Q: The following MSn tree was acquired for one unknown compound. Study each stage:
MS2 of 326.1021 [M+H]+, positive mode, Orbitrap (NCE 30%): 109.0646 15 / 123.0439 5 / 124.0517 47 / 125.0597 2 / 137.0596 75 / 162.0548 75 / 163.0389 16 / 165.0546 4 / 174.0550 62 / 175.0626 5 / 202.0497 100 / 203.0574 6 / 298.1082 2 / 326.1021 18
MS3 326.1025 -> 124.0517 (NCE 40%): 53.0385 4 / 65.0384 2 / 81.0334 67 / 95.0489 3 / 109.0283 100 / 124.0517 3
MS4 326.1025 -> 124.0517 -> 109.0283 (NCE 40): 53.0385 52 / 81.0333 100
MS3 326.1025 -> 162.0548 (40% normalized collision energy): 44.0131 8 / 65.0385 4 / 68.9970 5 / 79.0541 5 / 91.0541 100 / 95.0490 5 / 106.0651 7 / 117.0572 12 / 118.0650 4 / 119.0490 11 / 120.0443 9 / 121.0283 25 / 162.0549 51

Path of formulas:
C18H16NO5+ -(C11H8NO3)-> C7H8O2+ -(CH3)-> C6H5O2+
C18H16NO5+ -(C9H8O3)-> C9H8NO2+
{"formula": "C18H15NO5", "smiles": "O(C)c1ccc(OCC(=O)Nc2cc(=O)oc3ccccc23)cc1"}
